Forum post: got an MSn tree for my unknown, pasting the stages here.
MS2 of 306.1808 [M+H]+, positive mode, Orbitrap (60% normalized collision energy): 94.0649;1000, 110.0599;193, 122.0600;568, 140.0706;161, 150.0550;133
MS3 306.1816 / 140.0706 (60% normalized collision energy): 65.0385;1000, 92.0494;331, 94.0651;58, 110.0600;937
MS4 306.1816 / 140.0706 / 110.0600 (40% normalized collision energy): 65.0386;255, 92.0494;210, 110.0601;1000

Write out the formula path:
C16H24N3O3+, minus C9H14N2O gives C7H10NO2+, minus CH2O gives C6H8NO+
formula: C16H23N3O3
smiles: Cc1ccn(CC(=O)N2CCNC(=O)C2CC(C)C)c(=O)c1
name: 4-[2-(4-methyl-2-oxo-1,2-dihydropyridin-1-yl)acetyl]-3-(2-methylpropyl)piperazin-2-one
